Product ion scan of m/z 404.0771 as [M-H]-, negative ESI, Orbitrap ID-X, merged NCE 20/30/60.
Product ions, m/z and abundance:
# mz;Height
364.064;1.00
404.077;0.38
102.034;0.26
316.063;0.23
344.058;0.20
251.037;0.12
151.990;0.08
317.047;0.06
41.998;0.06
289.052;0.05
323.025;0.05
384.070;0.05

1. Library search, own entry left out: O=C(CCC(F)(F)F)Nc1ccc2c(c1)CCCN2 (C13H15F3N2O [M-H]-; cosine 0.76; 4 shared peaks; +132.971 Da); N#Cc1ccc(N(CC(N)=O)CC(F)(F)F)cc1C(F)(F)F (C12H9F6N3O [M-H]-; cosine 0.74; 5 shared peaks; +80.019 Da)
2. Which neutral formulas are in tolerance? C10H22Cl2N7O4P (-1.0 ppm), C13H17FN5O7P (-1.4 ppm), C20H15ClF3N3O (-3.0 ppm), C15H27Cl2FNO2PS (-4.3 ppm), C24H9F2N5 (+4.4 ppm); 99 CHNOPSFCl formulas within 5 ppm
3. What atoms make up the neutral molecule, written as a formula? C20H15ClF3N3O
4. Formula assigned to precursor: C20H14ClF3N3O-
5. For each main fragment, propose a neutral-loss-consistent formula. 364.064 C20H12ClFN3O-; 316.063 C19H11ClN3-; 102.034 C7H4N-
6. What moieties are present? nitrile, urea, benzene ring, trifluoromethyl, aryl chloride
7. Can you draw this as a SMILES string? N#Cc1ccc(C2(C3CC3)c3cc(Cl)ccc3NC(=O)N2CC(F)(F)F)cc1
